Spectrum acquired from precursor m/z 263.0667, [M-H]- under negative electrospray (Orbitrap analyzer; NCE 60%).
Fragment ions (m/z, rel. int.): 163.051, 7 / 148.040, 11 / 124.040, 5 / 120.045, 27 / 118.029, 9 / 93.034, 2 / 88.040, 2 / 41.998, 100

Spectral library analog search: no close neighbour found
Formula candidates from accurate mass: C15H17ClS (+0.1 ppm), C8H16F3O4P (+0.6 ppm), C12H12N2O5 (-2.4 ppm), C18H10F2 (-4.1 ppm); 15 CHNOPSFCl formulas within 5 ppm
Neutral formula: C12H12N2O5
Which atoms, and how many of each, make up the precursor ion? C12H11N2O5-
Interpreted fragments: 163.051 C8H7N2O2-; 148.040 C8H6NO2-; 120.045 C7H6NO-; 118.029 C7H4NO-; 41.998 CNO-
If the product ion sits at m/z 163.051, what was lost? C4H4O3
Q: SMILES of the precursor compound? c12cc(C(=O)NCCC(=O)O)ccc1NC(=O)CO2
